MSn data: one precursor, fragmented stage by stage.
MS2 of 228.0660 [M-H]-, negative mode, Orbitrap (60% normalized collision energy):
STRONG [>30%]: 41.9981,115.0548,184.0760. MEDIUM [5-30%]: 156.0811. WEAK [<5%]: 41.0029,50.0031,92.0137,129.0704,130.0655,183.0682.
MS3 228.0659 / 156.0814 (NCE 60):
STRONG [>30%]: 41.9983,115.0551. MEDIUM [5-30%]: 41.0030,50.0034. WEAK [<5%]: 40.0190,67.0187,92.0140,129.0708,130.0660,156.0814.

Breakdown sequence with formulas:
C13H10NO3-, minus C2O3 gives C11H10N-
Question: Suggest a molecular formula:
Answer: C13H11NO3
Question: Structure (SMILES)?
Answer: Cc1cccc(-c2ccc(C(=O)O)c(=O)[nH]2)c1
